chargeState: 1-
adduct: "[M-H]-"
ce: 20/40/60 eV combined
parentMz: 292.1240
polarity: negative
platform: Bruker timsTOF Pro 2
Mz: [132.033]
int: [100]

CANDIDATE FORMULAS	C7H18F3N5O4 (+0.6 ppm), C13H19N5OS (+0.8 ppm), C10H20FN5O2S (-3.1 ppm), C14H20N3O2P (+6.7 ppm), C13H16FN5O2 (+8.4 ppm); 20 CHNOPSFCl formulas within 10 ppm
FORMULA	C13H19N5OS
GROUPS	phenol; tertiary amine; thioether; benzene ring
SMILES	CCN(CC)CCSc1nnnn1-c1ccc(O)cc1
